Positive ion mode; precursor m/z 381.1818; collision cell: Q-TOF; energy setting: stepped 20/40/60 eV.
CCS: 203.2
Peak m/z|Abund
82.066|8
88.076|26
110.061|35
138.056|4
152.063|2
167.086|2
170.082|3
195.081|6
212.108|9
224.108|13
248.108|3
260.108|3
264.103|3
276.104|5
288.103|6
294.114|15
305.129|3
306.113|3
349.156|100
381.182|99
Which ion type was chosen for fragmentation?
[M+H]+
Peak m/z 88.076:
C4H10NO+
Can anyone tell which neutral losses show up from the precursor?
CH4O (methanol) to 349.156
So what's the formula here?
C22H24N2O4
Which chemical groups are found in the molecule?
amide; lactam; methoxy; benzene ring
What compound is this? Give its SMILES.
COCCN1CC(C(=O)Nc2cccc(-c3ccc4c(c3)CCO4)c2)CC1=O
